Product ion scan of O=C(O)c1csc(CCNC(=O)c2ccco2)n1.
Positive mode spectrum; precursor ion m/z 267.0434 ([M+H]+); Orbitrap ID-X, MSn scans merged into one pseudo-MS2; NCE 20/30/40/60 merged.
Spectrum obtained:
Abundant (over 30%): 56.9793 156.0114 [C6H6NO2S+]. Less abundant (5 to 30%): 95.0128 [C5H3O2+] 110.0059 [C5H4NS+] 112.0393 [C5H6NO2+] 138.0009 [C6H4NOS+] 138.0121 205.0433 [C10H9N2OS+]. Low abundance (up to 5%): 56.0495 [C3H6N+] 78.0338 [C5H4N+] 82.9950 [C4H3S+] 84.9742 112.0215 [C5H6NS+] 147.0553 249.0332 [C11H9N2O3S+] 267.0439 [C11H11N2O4S+].
